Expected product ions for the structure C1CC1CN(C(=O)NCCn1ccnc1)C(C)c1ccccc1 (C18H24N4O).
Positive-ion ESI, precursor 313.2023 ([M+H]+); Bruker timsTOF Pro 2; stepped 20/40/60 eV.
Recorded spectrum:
large, >30%: 87.056; 105.071 [C8H9+]; 141.103 [C7H13N2O+]; 245.166 [C15H21N2O+] | medium, 5-30%: 77.039 [C6H5+]; 79.055 [C6H7+]; 99.056; 313.203 [C18H25N4O+] | small, <5%: 103.055 [C8H7+]
CCS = 169.7
